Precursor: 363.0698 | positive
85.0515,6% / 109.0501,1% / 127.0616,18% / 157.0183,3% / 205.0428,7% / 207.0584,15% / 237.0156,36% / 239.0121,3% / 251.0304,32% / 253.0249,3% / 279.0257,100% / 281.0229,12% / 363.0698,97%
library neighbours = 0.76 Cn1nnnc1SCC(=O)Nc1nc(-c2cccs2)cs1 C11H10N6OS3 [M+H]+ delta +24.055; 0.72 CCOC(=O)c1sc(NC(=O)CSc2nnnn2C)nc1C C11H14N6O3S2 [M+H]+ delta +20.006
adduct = [M+H]+
neutral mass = 362.0620
formula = C14H14N6O2S2
fragments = 279.0257 C12H11N2O2S2+, 251.0304 C11H11N2OS2+, 207.0584 C10H11N2OS+, 205.0428 C10H9N2OS+, 127.0616 C4H7N4O+
smiles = O=C(CSCc1nc2sc3c(c2c(=O)[nH]1)CCC3)Nc1nnc[nH]1
instrument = Bruker timsTOF Pro 2
collision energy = 20 eV
ccs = 180.8
